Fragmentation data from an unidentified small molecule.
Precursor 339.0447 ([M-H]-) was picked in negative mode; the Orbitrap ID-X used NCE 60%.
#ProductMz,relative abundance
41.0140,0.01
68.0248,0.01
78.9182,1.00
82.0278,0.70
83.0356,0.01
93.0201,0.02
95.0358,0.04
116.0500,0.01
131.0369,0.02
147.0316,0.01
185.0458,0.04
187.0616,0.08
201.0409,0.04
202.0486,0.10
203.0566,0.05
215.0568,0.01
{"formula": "C13H17BrN4O2", "smiles": "CCOc1cc(CNc2ncn[nH]2)cc(Br)c1OCC"}
